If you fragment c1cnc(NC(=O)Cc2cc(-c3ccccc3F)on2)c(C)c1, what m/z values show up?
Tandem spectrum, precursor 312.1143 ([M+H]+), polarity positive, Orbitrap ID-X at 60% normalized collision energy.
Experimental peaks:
65.0382:2 68.9967:4 92.0491:4[C6H6N+] 109.0756:100[C6H9N2+] 110.0596:22 121.0444:5 123.0236:28 128.0491:2[C9H6N+] 135.0550:4[C7H7N2O+] 148.0554:4[C9H7FN+] 149.0395:2 204.0456:8[C11H7FNO2+]
